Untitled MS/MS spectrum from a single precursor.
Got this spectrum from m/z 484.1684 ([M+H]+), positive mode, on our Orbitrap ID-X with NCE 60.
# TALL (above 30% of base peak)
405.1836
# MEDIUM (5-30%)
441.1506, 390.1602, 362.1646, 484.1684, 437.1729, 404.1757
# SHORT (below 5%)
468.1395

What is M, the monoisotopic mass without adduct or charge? 483.1617. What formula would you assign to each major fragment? 405.1836 C27H23N3O+; 390.1602 C26H20N3O+; 362.1646 C25H20N3+. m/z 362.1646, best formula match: C25H20N3+. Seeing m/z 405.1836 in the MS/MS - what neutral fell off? CH3O2S. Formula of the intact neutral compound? C28H25N3O3S. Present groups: sulfone, methoxy, benzene ring, pyridine, imidazole. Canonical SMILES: COc1ccc2cc(-c3c(-c4ccncc4)nc(-c4ccc(S(C)(=O)=O)cc4C)n3C)ccc2c1.
